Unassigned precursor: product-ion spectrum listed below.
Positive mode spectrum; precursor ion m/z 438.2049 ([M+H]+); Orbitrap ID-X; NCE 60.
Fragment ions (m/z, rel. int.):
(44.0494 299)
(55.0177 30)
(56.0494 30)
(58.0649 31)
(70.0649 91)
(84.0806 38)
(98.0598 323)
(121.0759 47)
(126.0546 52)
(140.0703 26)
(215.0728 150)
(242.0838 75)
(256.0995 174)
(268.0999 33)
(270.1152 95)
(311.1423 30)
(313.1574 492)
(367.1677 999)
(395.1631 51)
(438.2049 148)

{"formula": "C22H24FN7O2", "smiles": "CN1CC(C(=O)N2CCCN(c3ccc4nnc(-c5cccc(F)c5)n4n3)CC2)CC1=O"}
